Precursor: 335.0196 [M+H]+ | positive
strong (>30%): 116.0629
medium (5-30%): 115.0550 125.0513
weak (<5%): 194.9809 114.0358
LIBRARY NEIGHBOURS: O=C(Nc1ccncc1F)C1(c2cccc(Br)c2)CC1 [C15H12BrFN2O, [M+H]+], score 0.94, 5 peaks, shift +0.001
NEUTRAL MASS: 334.0117
FORMULA: C15H12BrFN2O
FRAGMENTS: 194.9809 C9H8Br+; 125.0513 C6H6FN2+
SMILES: C(=O)(Nc1ccncc1F)C1(c2ccccc2Br)CC1
INSTRUMENT: Bruker timsTOF Pro 2
COLLISION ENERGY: 40 eV
CCS: 165.6
